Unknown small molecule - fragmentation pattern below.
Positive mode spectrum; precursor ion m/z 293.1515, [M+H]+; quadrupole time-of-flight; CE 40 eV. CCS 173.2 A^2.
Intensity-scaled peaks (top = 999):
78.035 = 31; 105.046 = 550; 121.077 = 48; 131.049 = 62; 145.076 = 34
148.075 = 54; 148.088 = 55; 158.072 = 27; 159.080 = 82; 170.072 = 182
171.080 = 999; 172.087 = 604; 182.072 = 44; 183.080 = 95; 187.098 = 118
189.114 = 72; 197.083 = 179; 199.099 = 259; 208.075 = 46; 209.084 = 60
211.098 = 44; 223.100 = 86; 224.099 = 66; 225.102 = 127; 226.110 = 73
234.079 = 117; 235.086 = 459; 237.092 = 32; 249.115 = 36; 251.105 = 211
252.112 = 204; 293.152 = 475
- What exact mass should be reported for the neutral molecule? 292.1436
- Precursor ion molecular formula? C16H17N6+
- Key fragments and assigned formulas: 235.086 C13H9N5+; 199.099 C11H11N4+; 172.087 C10H10N3+; 171.080 C10H9N3+; 105.046 C6H5N2+
- The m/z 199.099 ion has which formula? C11H11N4+
- Product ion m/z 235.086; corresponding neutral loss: C3H8N
- Which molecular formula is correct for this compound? C16H16N6
- how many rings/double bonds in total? 12
- What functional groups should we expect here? aniline nitrogen; pyridine; pyrazole; pyrimidine
- Top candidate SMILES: C=CCn1cc(Nc2cc(C)nc(-c3ccccn3)n2)cn1
